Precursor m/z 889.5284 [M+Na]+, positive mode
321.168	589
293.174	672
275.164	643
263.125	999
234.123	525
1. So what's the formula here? C47H78O14
2. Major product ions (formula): 321.168 C16H26NaO5+, 293.174 C17H25O4+, 275.164 C17H23O3+, 263.125 C13H20NaO4+, 234.123 C12H19NaO3+
3. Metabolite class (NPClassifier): Polyketides / Polyethers / Polyether ionophores
4. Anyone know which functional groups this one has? carboxylic acid, ketone, alcohol, methoxy
5. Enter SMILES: COC1CCC(OC2CC(C3(C)CCC4(CC(O)C(C)C(C(C)C=C(C)C(=O)C(C)CC(C)C(=O)O)O4)O3)OC3(OC(C4OC(O)(CO)C(C)CC4C)CC3C)C2C)OC1C
6. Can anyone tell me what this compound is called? Dianemycin
7. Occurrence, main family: Streptomycetaceae
8. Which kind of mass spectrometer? Orbitrap ID-X
9. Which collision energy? NCE 60
